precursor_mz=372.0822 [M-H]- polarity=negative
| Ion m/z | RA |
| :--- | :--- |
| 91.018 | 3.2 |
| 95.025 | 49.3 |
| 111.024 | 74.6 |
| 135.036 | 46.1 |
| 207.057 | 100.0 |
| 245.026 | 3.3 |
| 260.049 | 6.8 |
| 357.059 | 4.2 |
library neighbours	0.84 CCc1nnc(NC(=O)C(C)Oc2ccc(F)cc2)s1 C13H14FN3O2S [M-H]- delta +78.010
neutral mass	373.0896
candidate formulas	C18H16FN3O3S (-0.4 ppm), C12H15F4N3O6 (-0.6 ppm), C14H20N3O5PS (+9.0 ppm); 128 CHNOPSFCl formulas within 10 ppm
formula	C18H16FN3O3S
fragments	357.059 C17H12FN3O3S-; 260.049 C12H10N3O2S-; 91.018 C6H3O-
smiles	COc1ccc(-c2nsc(NC(=O)C(C)Oc3ccc(F)cc3)n2)cc1
name	2-(4-fluorophenoxy)-N-[3-(4-methoxyphenyl)-1,2,4-thiadiazol-5-yl]propanamide
instrument	Bruker timsTOF Pro 2
collision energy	40 eV
ccs	204.4
